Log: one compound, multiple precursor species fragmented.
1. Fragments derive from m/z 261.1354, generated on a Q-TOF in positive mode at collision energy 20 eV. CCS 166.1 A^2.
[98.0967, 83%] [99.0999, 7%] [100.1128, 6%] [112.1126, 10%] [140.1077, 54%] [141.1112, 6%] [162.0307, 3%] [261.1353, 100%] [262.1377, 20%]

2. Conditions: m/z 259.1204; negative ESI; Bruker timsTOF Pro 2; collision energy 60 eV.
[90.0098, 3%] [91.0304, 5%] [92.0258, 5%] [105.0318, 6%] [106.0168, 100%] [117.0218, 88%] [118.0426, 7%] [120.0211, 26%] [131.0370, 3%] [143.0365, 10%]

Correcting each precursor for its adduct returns 260.1281 from 261.1354 as [M+H]+; 260.1277 from 259.1204 as [M-H]-.
FORMULA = C13H16N4O2
FRAGMENTS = from the [M+H]+ precursor, 140.1077 C8H14NO+, 112.1126 C7H14N+, 100.1128 C6H14N+, 98.0967 C6H12N+
SMILES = N#Cc1cncn(CC(=O)N2CCCCCC2)c1=O
